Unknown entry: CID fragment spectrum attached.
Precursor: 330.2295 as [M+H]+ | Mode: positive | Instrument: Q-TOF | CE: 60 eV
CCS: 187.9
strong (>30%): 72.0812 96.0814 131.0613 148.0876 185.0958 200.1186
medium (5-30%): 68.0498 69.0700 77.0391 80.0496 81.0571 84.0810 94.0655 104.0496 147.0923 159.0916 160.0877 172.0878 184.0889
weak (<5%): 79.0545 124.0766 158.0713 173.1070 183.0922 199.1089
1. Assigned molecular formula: C18H27N5O
2. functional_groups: amide, tertiary amine, aniline nitrogen, nitrile, pyridine, piperidine
3. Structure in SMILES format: CCCNC(=O)CN1CCC(Nc2nc(C)cc(C)c2C#N)CC1
